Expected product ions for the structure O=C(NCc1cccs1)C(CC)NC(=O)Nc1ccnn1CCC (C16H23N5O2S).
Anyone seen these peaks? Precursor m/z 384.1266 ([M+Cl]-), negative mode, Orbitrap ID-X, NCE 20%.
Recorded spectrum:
peak 223.0531 I=999
peak 197.0740 I=407
peak 348.1483 I=327 "C16H22N5O2S-"
